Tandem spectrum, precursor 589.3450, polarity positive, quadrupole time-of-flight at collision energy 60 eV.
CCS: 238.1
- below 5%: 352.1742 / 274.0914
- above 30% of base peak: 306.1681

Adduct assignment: [2M+Na]+
Based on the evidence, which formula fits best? C15H25NO4
Fragment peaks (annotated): 306.1681 C15H25NNaO4+
